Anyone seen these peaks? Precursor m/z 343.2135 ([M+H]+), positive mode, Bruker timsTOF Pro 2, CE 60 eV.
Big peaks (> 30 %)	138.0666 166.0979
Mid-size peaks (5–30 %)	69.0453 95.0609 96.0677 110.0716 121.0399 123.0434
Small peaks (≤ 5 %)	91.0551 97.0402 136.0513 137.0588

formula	C19H26N4O2
smiles	CCn1nc(C)c(NC(=O)N2CCC(c3ccc(OC)cc3)C2)c1C
